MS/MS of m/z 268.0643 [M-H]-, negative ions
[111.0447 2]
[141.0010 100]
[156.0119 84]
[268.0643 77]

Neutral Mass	269.0722
Formula	C12H15NO4S
Rdbe	6
Smiles	O=C(O)C1(NS(=O)(=O)c2ccccc2)CCCC1
Instrument	Orbitrap ID-X
Collision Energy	NCE 20%
